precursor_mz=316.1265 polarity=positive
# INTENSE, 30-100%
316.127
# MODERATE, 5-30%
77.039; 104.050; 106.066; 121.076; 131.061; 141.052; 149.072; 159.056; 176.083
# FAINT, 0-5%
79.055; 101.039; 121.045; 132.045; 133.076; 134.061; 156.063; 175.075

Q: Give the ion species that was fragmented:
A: [M+H]+
Q: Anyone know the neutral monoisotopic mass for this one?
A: 315.1183
Q: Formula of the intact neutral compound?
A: C17H15F2N3O
Q: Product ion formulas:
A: 176.083 C9H10N3O+, 159.056 C9H7N2O+, 156.063 C8H8F2N+, 141.052 C8H7F2+, 121.045 C8H6F+
Q: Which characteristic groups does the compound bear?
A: amide, benzene ring, pyridine, imidazole, aryl fluoride
Q: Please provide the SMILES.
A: Cc1c(C(=O)NC(C)c2ccc(F)cc2F)ccc2cncn12
Q: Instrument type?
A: Bruker timsTOF Pro 2
Q: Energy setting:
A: stepped 20/40/60 eV
